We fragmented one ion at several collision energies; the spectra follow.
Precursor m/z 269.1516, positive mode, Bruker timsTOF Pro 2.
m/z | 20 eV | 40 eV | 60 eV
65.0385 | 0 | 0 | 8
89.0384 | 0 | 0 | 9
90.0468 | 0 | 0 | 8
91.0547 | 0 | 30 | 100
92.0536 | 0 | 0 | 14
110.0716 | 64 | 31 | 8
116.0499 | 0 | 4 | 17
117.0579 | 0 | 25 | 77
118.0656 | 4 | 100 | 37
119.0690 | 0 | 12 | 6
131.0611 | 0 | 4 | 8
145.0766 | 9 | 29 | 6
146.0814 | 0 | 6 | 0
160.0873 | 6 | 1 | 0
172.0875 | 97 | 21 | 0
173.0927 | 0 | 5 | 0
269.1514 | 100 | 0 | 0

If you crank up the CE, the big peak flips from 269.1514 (C14H17N6+) to 91.0547 (C7H7+).
{"adduct": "[M+H]+", "fragments": "172.0875 C10H10N3+, 118.0656 C8H8N+, 117.0579 C8H7N+, 116.0499 C8H6N+, 110.0716 C5H8N3+, 91.0547 C7H7+", "formula": "C14H16N6", "smiles": "Cc1cc(CNc2ccn(C)n2)ccc1-n1cncn1", "name": "1-methyl-N-{[3-methyl-4-(1H-1,2,4-triazol-1-yl)phenyl]methyl}-1H-pyrazol-3-amine"}
